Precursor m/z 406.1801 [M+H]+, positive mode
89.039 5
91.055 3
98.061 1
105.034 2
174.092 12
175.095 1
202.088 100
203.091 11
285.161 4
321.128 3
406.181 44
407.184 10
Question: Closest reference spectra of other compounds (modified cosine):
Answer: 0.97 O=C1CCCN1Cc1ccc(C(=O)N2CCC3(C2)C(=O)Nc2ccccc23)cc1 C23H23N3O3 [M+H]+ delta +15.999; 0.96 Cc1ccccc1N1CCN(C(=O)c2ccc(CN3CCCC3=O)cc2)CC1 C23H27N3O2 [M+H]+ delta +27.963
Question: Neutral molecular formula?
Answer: C20H27N3O4S
Question: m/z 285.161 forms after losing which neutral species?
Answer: C3H7NO2S
Question: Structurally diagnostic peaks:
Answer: 105.034 = benzoyl, 91.055 = benzyl/tropylium
Question: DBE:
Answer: 9
Question: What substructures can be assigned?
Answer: amide; lactam; sulfonamide; benzene ring; piperidine
Question: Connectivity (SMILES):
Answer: O=C1CCCN1Cc1ccc(C(=O)N2CCCC(N3CCCS3(=O)=O)C2)cc1
Question: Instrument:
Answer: Bruker timsTOF Pro 2
Question: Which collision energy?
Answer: 20/40/60 eV combined
Question: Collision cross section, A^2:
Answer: 188.1
